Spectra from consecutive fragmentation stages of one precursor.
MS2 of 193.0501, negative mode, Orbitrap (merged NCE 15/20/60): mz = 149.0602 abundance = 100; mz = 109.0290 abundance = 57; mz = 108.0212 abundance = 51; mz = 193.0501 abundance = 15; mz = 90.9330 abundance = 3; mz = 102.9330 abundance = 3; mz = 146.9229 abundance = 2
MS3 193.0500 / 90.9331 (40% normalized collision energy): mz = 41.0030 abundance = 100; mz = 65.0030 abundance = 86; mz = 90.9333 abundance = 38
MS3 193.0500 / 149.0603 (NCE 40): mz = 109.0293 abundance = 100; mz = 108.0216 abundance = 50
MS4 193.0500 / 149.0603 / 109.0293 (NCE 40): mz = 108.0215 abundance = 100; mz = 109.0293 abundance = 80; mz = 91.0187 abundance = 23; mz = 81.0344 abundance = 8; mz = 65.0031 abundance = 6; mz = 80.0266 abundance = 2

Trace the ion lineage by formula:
C10H9O4-, minus CO2 gives C9H9O2-, minus C3H4 gives C6H5O2-
1. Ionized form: [M-H]-
2. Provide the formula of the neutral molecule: C10H10O4
3. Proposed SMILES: CC1Oc2ccccc2OC1C(=O)O
